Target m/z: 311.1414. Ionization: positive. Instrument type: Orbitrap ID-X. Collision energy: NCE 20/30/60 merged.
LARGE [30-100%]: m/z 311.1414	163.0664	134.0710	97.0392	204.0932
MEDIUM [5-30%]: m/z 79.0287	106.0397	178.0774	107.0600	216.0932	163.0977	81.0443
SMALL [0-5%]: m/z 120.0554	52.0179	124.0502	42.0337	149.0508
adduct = [M+H]+
neutral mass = 310.1342
fragments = 216.0932 C12H11FN3+, 204.0932 C11H11FN3+, 178.0774 C9H9FN3+, 163.0977 C8H11N4+, 134.0710 C7H8N3+, 107.0600 C6H7N2+, 106.0397 C5H4N3+, 79.0287 C4H3N2+
formula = C16H15FN6
rdbe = 12
smiles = CN(c1ncnc2ccc(F)cc12)C1CN(c2cnccn2)C1
